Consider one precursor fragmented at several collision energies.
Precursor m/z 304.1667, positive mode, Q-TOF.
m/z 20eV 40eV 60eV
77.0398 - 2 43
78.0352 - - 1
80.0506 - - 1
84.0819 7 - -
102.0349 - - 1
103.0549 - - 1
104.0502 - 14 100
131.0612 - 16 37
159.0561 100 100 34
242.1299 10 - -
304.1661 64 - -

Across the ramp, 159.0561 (C9H7N2O+) is the base peak at the low end and 104.0502 (C7H6N+) at the high end.
{"adduct": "[M+H]+", "fragments": "242.1299 C14H16N3O+, 159.0561 C9H7N2O+, 131.0612 C8H7N2+, 104.0502 C7H6N+, 77.0398 C6H5+", "formula": "C16H21N3O3", "smiles": "Cc1cc(C(=O)N2CCCC(OCCO)C2)c2n[nH]cc2c1", "name": "2-{[1-(5-methyl-2H-indazole-7-carbonyl)piperidin-3-yl]oxy}ethan-1-ol"}
